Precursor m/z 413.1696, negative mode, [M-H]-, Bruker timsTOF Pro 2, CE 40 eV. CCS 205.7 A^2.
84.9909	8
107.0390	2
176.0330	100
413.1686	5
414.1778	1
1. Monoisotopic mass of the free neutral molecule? 414.1766
2. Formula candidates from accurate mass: C20H25F3N2O4 (+0.6 ppm), C18H30F3O5P (-3.4 ppm), C21H23F5N2O (+9.2 ppm), C21H31ClO6 (-9.8 ppm); 132 CHNOPSFCl formulas within 10 ppm
3. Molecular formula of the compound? C20H25F3N2O4
4. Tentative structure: O=C(CC1(CC(=O)N2CCOCC2)CCCC1)Nc1ccc(OC(F)(F)F)cc1
